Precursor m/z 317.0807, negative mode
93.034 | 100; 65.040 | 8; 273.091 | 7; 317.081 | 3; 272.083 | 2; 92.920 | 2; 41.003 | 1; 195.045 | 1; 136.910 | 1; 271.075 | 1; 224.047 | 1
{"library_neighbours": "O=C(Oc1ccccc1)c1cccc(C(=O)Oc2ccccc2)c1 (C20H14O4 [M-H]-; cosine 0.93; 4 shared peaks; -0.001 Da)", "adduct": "[M-H]-", "neutral_mass": "318.0892", "formula": "C20H14O4", "precursor_ion": "C20H13O4-", "class": "Benzofuranones", "name": "phenolphthalein", "smiles": "c1(O)ccc(C2(c3ccc(O)cc3)OC(=O)c3ccccc32)cc1", "instrument": "Orbitrap ID-X, MSn scans merged into one pseudo-MS2", "collision_energy": "stepped or merged NCE 15/20/40/60"}
